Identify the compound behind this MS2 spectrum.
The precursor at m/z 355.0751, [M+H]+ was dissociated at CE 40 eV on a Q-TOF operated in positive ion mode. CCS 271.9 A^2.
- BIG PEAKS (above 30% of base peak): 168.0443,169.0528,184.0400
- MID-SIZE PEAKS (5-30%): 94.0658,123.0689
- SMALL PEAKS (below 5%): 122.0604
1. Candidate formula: C18H14N2O4S
2. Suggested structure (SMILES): COc1cccc(NS(=O)(=O)c2ccc3c4c(cccc24)C(=O)N3)c1
3. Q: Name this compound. N-(3-methoxyphenyl)-3-oxo-2-azatricyclo[6.3.1.0,4,12]dodeca-1(11),4(12),5,7,9-pentaene-9-sulfonamide
